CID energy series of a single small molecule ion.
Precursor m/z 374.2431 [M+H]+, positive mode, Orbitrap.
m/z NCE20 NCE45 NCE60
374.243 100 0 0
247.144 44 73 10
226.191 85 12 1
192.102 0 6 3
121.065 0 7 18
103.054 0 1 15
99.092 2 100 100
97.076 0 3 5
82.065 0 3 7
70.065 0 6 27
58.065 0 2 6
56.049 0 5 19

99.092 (C5H11N2+) becomes the base peak at high energy, while 374.243 (C21H32N3O3+) holds that role at low energy.
Propose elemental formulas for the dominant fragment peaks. 247.144 C14H19N2O2+, 226.191 C12H24N3O+, 121.065 C8H9O+, 103.054 C8H7+, 99.092 C5H11N2+, 70.065 C4H8N+, 56.049 C3H6N+. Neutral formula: C21H31N3O3. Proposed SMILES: O=C(CN1CCN(C(=O)C(O)Cc2ccccc2)CC1)N1CCCCCC1.
